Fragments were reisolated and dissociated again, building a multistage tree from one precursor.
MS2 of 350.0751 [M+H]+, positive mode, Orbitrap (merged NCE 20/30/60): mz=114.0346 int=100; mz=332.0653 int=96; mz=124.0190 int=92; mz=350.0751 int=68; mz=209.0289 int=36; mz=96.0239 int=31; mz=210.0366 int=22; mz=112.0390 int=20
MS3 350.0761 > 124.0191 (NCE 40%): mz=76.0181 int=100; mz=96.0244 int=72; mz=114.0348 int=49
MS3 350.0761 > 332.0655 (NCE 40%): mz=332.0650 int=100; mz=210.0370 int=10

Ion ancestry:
C19H13FN3OS+ -(C13H10N2S)-> C6H3FNO+
C19H13FN3OS+ -(H2O)-> C19H11FN3S+
{"formula": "C19H12FN3OS", "smiles": "O=C(Nc1ccccc1-c1nc2ccccc2s1)c1ccnc(F)c1", "name": "N-[2-(1,3-benzothiazol-2-yl)phenyl]-2-fluoropyridine-4-carboxamide"}
